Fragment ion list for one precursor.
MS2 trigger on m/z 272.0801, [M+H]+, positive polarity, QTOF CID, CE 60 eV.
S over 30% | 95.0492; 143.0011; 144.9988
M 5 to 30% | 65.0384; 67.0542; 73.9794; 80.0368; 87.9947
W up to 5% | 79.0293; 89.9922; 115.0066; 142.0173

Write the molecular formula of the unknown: C11H14ClN3O3
Proposed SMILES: Cn1cc(Cl)c(C(=O)NC2CCCC2C(=O)O)n1
Library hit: (1S,2R)-2-(4-chloro-1-methyl-1H-pyrazole-3-amido)cyclopentane-1-carboxylic acid
